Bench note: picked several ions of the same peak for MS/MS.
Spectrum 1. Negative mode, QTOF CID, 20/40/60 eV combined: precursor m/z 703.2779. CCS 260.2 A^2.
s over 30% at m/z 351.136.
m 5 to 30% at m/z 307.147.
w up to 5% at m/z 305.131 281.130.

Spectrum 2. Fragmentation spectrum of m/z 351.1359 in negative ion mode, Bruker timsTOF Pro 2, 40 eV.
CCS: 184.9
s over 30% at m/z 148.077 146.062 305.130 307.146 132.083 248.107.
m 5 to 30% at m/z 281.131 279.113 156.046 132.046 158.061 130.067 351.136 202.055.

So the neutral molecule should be 352.1426 from 703.2779 as [2M-H]-, 352.1432 from 351.1359 as [M-H]-.
FORMULA: C20H20N2O4
FRAGMENTS: from the [2M-H]- precursor, 351.136 C20H19N2O4-; 307.147 C19H19N2O2-; 305.131 C19H17N2O2-
SMILES: CN(C)C(=O)c1cccc(C(=O)Nc2ccc(C3CC3C(=O)O)cc2)c1
NAME: rac-(1R,2R)-2-{4-[3-(dimethylcarbamoyl)benzamido]phenyl}cyclopropane-1-carboxylic acid
